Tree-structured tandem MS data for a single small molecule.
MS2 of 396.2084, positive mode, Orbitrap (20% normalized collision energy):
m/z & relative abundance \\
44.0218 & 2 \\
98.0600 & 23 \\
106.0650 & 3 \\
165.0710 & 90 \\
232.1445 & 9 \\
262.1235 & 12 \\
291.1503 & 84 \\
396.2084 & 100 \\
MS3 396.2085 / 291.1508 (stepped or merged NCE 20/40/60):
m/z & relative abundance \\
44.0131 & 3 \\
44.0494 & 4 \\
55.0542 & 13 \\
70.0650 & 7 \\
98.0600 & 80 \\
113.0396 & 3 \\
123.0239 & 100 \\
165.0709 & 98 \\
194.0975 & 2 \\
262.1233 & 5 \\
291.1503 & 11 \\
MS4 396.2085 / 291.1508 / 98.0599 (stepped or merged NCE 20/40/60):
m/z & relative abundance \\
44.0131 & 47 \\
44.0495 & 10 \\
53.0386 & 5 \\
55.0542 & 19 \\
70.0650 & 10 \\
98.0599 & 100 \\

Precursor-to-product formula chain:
C23H27FN3O2+, minus C7H7N gives C16H20FN2O2+, minus C11H12FNO gives C5H8NO+
1. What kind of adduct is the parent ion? [M+H]+
2. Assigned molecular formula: C23H26FN3O2
3. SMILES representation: O=C(CCCN1CCC2(CC1)C(=O)NCN2c1ccccc1)c1ccc(F)cc1
4. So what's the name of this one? spiperone
